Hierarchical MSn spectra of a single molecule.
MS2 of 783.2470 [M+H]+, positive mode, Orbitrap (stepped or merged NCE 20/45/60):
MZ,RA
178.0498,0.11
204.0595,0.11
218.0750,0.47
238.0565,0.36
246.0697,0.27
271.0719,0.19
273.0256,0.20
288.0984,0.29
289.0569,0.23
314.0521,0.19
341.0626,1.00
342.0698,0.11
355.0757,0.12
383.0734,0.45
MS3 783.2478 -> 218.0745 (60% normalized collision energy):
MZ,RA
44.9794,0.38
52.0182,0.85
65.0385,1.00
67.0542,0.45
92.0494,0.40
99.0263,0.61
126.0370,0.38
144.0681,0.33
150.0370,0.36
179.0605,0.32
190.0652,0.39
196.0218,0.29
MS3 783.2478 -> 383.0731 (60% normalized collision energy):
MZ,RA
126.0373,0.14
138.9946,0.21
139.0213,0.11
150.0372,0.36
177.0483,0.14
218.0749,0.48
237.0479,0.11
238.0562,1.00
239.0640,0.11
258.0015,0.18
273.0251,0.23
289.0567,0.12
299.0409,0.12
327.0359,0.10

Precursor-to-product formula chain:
C39H40ClN8O6S+ -(C28H28ClN5O6)-> C11H12N3S+
C39H40ClN8O6S+ -(C20H24N4O5)-> C19H16ClN4OS+
{"formula": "C39H39ClN8O6S", "smiles": "Cc1sc2c(c1C)C(c1ccc(Cl)cc1)=NC(CC(=O)NCCCCCC(=O)NCc1cccc3c1C(=O)N(C1CCC(=O)NC1=O)C3=O)c1nnc(C)n1-2", "name": "PROTAC BET Degrader-10"}
